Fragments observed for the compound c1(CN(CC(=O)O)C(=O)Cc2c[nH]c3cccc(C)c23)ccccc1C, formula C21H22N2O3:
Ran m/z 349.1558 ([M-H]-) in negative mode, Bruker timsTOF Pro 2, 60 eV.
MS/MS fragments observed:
strong (>30%): 74.0253 [C2H4NO2-] 142.0666 [C10H8N-]
medium (5-30%): 91.0568 105.0701 [C8H9-] 130.0665 [C9H8N-] 132.0805 [C9H10N-] 144.0817 [C10H10N-] 178.0858 [C10H12NO2-]
weak (<5%): 170.0591 [C11H8NO-] 170.0675 171.0674 [C11H9NO-]
CCS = 191.8
